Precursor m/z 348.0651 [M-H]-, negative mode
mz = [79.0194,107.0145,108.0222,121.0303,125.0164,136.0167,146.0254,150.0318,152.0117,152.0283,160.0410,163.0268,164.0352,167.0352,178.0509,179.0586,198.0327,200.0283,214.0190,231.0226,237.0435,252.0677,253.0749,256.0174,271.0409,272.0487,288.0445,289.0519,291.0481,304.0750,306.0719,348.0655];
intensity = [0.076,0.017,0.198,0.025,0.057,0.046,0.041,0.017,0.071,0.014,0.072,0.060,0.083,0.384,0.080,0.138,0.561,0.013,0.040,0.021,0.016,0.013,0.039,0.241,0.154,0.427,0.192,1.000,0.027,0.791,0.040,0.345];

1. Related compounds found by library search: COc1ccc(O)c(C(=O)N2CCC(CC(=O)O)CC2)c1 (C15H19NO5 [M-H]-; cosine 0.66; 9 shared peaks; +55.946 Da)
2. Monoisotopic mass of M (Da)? 349.0717
3. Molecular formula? C17H16ClNO5
4. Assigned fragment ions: 304.0750 C16H15ClNO3-, 289.0519 C15H12ClNO3-, 198.0327 C9H9ClNO2-
5. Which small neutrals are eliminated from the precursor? CO2 (carbon dioxide) to 304.0750
6. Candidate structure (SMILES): COc1ccc(O)c(C(=O)N(CC(=O)O)Cc2ccc(Cl)cc2)c1
7. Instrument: Bruker timsTOF Pro 2
8. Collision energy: stepped 20/40/60 eV
9. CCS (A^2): 182.2
